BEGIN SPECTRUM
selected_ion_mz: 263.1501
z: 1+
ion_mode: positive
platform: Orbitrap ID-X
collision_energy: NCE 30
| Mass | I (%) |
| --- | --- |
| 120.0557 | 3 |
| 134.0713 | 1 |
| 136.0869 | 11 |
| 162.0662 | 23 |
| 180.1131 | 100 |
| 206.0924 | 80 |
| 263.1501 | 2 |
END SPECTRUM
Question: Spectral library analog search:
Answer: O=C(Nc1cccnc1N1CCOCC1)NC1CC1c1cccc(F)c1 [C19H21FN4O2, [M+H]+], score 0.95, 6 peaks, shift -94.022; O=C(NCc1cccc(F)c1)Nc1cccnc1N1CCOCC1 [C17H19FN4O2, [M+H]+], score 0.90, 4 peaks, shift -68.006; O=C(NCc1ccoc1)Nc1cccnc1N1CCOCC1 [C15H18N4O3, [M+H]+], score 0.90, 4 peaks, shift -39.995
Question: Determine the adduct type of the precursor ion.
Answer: [M+H]+
Question: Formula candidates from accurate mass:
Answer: C13H18N4O2 (-0.6 ppm), C13H26OS2 (+1.2 ppm), C8H19ClN8 (+2.7 ppm), C8H18F4N4O (+4.4 ppm), C10H19FN4O3 (-4.9 ppm); 6 CHNOPSFCl formulas within 5 ppm
Question: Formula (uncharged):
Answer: C13H18N4O2
Question: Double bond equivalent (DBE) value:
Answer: 7
Question: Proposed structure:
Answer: O=C(Nc1cccnc1N1CCOCC1)NC1CC1
